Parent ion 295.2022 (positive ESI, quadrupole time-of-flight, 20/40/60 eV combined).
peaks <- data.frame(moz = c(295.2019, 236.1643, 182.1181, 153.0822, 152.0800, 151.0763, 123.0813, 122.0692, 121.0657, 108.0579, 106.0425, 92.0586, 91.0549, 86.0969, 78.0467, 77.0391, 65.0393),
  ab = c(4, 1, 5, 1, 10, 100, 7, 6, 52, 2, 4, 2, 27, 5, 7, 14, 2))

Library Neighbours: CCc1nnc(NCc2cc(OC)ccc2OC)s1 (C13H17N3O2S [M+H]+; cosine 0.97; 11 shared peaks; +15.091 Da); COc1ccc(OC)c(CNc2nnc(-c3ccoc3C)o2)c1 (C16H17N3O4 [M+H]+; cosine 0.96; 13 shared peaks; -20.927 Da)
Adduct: [M+H]+
Formula: C16H26N2O3
Fragments: 151.0763 C9H11O2+, 121.0657 C8H9O+, 91.0549 C7H7+
Smiles: COc1ccc(OC)c(CN(C)C(=O)C(N)C(C)(C)C)c1
